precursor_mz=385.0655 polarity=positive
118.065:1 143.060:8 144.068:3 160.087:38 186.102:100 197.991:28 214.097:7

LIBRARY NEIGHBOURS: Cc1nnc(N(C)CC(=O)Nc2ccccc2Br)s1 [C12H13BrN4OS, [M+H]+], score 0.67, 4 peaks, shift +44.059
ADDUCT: [M+H]+
FORMULA: C18H17BrN4O
FRAGMENTS: 214.097 C12H12N3O+, 197.991 C8H9BrN+, 186.102 C11H12N3+, 160.087 C9H10N3+, 144.068 C9H8N2+, 143.060 C9H7N2+
SMILES: CC(Nc1ccc(Br)cc1)C(=O)NN=Cc1c[nH]c2ccccc12
INSTRUMENT: Orbitrap ID-X
COLLISION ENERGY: 30% (normalized)
